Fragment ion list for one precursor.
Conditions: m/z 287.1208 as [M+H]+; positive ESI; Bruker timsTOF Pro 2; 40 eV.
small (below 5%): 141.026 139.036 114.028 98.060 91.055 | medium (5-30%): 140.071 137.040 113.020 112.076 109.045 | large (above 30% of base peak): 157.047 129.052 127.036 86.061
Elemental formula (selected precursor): C13H17F2N2O3+
Formula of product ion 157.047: C8H7F2O+
State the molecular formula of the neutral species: C13H16F2N2O3
Groups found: amide; benzene ring; aryl fluoride
Enter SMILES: CC(Oc1ccc(F)c(F)c1)C(=O)NCCCC(N)=O
Identified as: 4-[2-(3,4-difluorophenoxy)propanamido]butanamide
